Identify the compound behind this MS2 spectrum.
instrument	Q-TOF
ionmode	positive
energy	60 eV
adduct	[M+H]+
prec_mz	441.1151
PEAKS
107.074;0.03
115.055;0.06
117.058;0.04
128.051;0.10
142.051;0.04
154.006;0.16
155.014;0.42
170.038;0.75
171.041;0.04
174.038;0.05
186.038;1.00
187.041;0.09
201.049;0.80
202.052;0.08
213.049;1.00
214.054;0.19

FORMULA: C22H21ClN4O2S
SMILES: COc1ccc(Cl)cc1NC(=O)CN(C)Cc1c(-c2ccccc2)nc2sccn12
